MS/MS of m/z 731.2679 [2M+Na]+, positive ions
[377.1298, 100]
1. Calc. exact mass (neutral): 354.1402
2. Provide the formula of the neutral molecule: C20H22N2O2S
3. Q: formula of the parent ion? C40H44N4NaO4S2+
4. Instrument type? Bruker timsTOF Pro 2
5. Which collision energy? 40 eV
6. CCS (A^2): 264.2
